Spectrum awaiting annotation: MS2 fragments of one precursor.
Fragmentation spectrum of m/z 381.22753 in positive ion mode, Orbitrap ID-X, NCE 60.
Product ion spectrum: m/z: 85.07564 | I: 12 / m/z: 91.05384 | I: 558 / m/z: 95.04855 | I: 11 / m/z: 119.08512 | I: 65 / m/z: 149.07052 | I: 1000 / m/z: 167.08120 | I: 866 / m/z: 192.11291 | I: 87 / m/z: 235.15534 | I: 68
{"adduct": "[M+H]+", "formula": "C22H28N4O2", "smiles": "C1CN(C(=O)C(CC)c2ccccc2)CCN1C(=O)c1cc2n(n1)CCCC2"}
